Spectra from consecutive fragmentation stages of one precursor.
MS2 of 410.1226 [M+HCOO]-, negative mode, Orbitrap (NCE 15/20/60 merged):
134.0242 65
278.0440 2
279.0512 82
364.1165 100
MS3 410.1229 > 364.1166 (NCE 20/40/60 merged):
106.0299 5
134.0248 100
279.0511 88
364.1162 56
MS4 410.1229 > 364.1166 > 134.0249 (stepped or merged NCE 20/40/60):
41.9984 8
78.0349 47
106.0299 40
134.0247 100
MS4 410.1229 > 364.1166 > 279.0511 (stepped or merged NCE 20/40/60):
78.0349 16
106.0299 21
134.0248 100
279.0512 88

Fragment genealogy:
C20H19F3NO5- -(CH2O2)-> C19H17F3NO3- -(C12H13F3O)-> C7H4NO2-
C20H19F3NO5- -(CH2O2)-> C19H17F3NO3- -(C5H9O)-> C14H8F3NO2-
Neutral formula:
C19H18F3NO3
In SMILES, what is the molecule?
O=C(Nc1ccc(OCC2CCCO2)cc1)c1cccc(C(F)(F)F)c1
